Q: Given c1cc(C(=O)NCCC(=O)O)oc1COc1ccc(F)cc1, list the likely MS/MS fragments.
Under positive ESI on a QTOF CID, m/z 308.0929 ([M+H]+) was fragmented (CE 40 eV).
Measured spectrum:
**30-100%** 219.0457 [C12H8FO3+]
**5-30%** 115.0545	135.0607	149.0405	163.0562 [C10H8FO+]
**0-5%** 108.0202 [C6H4O2+]	125.0400 [C7H6FO+]	143.0490 [C10H7O+]	145.0453 [C10H6F+]	171.0442 [C11H7O2+]	191.0508 [C11H8FO2+]
Ion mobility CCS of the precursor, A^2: 171.7
